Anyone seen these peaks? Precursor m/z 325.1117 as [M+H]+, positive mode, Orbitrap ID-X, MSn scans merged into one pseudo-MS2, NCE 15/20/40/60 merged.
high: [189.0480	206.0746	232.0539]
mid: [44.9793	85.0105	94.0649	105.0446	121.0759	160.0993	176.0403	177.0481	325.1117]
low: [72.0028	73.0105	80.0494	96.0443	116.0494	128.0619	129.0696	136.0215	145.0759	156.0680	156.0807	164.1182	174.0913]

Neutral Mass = 324.1045
Formula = C17H16N4OS
Fragments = 232.0539 C11H10N3OS+, 206.0746 C10H12N3S+, 189.0480 C10H9N2S+, 177.0481 C9H9N2S+, 176.0403 C9H8N2S+, 121.0759 C7H9N2+, 105.0446 C6H5N2+, 94.0649 C6H8N+
Smiles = O=C(NCCc1csc(-c2ccccn2)n1)Nc1ccccc1
